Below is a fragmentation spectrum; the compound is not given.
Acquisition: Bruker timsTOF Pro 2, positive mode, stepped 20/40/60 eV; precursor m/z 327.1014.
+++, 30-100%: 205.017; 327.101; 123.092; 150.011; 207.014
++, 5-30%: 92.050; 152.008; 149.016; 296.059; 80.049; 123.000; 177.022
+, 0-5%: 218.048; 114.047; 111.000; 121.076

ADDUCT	[M+H]+
FORMULA	C17H15ClN4O
GROUPS	amide; benzene ring; pyridine; pyrazole; aryl chloride
SMILES	CN(Cc1ccccn1)C(=O)c1cc(-c2ccc(Cl)cc2)n[nH]1
